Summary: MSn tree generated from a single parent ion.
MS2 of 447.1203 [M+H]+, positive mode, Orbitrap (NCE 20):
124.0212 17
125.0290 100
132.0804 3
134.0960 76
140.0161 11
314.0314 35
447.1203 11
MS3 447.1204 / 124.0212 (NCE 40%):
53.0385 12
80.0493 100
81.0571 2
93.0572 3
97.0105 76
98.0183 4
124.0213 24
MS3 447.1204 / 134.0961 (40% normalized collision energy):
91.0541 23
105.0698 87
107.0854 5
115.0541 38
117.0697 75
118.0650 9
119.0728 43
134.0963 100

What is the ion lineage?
C22H24FN2O3S2+, minus C16H18FNO3S gives C6H6NS+
C22H24FN2O3S2+, minus C13H12FNO3S2 gives C9H12N+
{"formula": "C22H23FN2O3S2", "smiles": "COc1ccc(F)cc1S(=O)(=O)NCC(c1cccs1)N1CCc2ccccc2C1"}
